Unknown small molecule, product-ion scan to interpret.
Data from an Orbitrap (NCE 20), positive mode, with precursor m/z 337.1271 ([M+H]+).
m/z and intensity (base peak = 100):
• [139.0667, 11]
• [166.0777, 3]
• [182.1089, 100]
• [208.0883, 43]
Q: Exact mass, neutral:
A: 336.1198
Q: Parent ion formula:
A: C16H16F3N4O+
Q: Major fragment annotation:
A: 208.0883 C10H11FN3O+; 182.1089 C9H13FN3+; 139.0667 C7H8FN2+
Q: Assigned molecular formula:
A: C16H15F3N4O
Q: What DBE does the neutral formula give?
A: 10
Q: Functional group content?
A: urea, benzene ring, pyridine, piperazine, aryl fluoride
Q: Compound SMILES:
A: O=C(Nc1cc(F)cc(F)c1)N1CCN(c2ncccc2F)CC1
